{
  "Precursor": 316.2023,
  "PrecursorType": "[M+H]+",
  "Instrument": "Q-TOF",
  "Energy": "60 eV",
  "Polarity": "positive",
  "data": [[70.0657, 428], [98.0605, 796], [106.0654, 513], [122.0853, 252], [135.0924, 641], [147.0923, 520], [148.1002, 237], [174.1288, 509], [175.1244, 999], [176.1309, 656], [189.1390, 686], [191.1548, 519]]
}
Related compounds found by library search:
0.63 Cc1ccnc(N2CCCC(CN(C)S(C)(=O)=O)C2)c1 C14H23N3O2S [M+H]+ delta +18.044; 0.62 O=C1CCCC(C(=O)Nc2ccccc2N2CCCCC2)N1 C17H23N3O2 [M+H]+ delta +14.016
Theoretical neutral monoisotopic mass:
315.1947
Determine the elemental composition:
C18H25N3O2
Q: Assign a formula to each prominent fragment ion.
189.1390 C12H17N2+; 175.1244 C11H15N2+; 98.0605 C5H8NO+
Which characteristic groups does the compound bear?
amide, lactam, aniline nitrogen, benzene ring, piperidine
Canonical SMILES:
Cc1ccc(N2CCCCC2)cc1NC(=O)C1CCCC(=O)N1
